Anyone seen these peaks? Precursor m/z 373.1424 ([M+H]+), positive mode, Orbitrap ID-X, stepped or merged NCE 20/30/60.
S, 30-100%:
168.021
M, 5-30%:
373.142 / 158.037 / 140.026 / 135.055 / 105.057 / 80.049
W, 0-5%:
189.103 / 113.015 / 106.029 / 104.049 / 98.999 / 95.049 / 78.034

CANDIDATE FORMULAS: C19H21ClN4O2 (-0.5 ppm), C19H29ClOS2 (+0.8 ppm), C12H20F4N6OS (-1.1 ppm), C15H19F3N6S (+1.9 ppm), C18H25ClO6 (+3.1 ppm); 54 CHNOPSFCl formulas within 5 ppm
FORMULA: C19H21ClN4O2
FRAGMENTS: 168.021 C8H7ClNO+, 140.026 C7H7ClN+, 135.055 C7H7N2O+, 105.057 C7H7N+, 80.049 C5H6N+
SMILES: CNc1ccc(Cl)c(C(=O)NC2CCN(C(=O)c3ccncc3)CC2)c1
